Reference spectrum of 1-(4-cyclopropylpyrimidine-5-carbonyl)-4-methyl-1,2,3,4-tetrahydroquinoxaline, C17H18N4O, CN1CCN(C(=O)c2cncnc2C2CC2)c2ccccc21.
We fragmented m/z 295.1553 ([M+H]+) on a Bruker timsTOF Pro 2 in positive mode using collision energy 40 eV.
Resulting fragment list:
(195.068,50) "C11H7N4+"
(210.092,44)
(221.072,79) "C14H9N2O+"
(235.087,63) "C15H11N2O+"
(236.093,47) "C15H12N2O+"
(238.099,45) "C14H12N3O+"
(251.115,58)
(252.114,100) "C15H14N3O+"
